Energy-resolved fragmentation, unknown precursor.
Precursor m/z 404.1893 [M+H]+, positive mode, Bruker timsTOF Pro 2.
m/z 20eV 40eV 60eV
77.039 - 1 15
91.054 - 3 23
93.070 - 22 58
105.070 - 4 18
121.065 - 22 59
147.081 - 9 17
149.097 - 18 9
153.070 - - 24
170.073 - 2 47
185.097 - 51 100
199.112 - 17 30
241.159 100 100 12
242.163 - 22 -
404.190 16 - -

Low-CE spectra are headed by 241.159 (C17H21O+); high-CE spectra are headed by 185.097 (C13H13O+).
1. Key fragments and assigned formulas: 241.159 C17H21O+, 199.112 C14H15O+, 185.097 C13H13O+, 170.073 C12H10O+, 149.097 C10H13O+, 147.081 C10H11O+, 121.065 C8H9O+, 105.070 C8H9+
2. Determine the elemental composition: C22H29NO4S
3. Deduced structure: COc1ccc(C23CC4CC(CC(C(=O)NC5CCS(=O)(=O)C5)(C4)C2)C3)cc1
